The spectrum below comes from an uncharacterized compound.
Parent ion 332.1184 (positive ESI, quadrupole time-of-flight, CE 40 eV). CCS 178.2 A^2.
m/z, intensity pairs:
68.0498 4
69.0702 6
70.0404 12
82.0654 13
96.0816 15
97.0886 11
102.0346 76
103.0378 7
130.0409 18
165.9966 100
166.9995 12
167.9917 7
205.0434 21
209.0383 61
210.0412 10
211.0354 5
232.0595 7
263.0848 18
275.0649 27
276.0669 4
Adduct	[M+H]+
Formula	C15H17N5O2S
Smiles	N#Cc1ccc(S(=O)(=O)N2CCCC(Cn3cncn3)C2)cc1
